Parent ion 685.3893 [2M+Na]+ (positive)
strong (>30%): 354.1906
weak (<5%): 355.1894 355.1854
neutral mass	331.2008
formula	C17H25N5O2
fragments	354.1906 C17H25N5NaO2+
instrument	Bruker timsTOF Pro 2
collision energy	40 eV
ccs	256.0
